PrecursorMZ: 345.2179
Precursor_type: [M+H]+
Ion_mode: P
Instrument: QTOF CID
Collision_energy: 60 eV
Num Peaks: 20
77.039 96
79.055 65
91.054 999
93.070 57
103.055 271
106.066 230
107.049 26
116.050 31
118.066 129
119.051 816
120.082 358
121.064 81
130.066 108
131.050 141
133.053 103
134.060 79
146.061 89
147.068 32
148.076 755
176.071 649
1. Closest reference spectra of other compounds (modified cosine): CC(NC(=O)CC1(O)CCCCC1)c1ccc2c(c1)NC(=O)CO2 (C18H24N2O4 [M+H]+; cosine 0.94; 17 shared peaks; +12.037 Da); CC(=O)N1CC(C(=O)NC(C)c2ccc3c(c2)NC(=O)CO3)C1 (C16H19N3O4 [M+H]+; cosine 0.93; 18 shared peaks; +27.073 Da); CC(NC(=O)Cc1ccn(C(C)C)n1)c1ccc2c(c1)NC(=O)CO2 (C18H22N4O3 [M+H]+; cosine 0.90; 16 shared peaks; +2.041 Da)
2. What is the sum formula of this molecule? C20H28N2O3
3. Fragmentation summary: 176.071 C10H10NO2+; 148.076 C9H10NO+; 131.050 C9H7O+; 120.082 C8H10N+; 119.051 C8H7O+; 106.066 C7H8N+; 103.055 C8H7+; 91.054 C7H7+
4. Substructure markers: 91.054 = benzyl/tropylium, 77.039 = phenyl
5. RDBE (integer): 8
6. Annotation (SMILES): C1CC(C)(C)CCC1CC(=O)NC(C)c1ccc2c(c1)NC(=O)CO2
